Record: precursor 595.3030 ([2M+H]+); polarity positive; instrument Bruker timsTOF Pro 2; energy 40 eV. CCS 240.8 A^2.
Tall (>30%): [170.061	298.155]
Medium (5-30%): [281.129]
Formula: C17H19N3O2
Smiles: CC1CN(C(=O)c2ccc(C3(C#N)CC3)cc2)CC1C(N)=O
